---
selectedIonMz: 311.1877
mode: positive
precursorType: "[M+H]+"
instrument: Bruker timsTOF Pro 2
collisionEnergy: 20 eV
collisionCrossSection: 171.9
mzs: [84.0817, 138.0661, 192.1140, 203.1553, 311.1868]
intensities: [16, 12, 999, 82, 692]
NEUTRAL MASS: 310.1794
FORMULA: C18H22N4O
RDBE: 10
GROUPS: amide, aniline nitrogen, benzene ring, pyrrolidine, pyrazole
SMILES: O=C(Cc1ccn[nH]1)N1CCCC1CN1CCc2ccccc21
